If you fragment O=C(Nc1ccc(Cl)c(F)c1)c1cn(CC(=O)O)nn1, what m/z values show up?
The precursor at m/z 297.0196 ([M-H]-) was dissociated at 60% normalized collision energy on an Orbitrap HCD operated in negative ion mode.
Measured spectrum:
{41.0028, 14} "C2HO-", {41.9981, 29} "CNO-", {52.0187, 6}, {54.0344, 7}, {65.9980, 4}, {68.0137, 13}, {80.0137, 3}, {126.0344, 4}, {132.0250, 8}, {142.0292, 14}, {144.0016, 100} "C6H4ClFN-", {160.0198, 4}, {168.0015, 21}, {183.0114, 4}, {195.9964, 16}, {208.9917, 17}.
